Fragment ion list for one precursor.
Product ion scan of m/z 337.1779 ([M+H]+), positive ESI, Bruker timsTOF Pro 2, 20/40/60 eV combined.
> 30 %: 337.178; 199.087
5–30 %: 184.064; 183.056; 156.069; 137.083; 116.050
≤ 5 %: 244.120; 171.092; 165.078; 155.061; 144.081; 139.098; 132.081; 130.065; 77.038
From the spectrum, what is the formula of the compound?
C18H20N6O
Moieties:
amide, benzene ring, pyrazole
Translate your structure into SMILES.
CCc1c(C(=O)N2CCn3c(C)nnc3C2)cnn1-c1ccccc1
